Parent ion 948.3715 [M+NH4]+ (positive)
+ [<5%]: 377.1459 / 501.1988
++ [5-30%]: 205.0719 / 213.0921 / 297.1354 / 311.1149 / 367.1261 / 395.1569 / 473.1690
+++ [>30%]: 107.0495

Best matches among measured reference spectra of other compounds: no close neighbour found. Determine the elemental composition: C42H58O23. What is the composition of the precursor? C42H62NO23+. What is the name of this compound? Gymnoside III. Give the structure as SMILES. CC(=O)OCC1OC(OC(CC(=O)OCc2ccc(OC3OC(CO)C(O)C(O)C3O)cc2)(CC(C)C)C(=O)OCc2ccc(OC3OC(CO)C(O)C(O)C3O)cc2)C(O)C(O)C1O. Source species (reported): Gymnadenia conopsea. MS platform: Orbitrap ID-X. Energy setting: 15% (normalized).
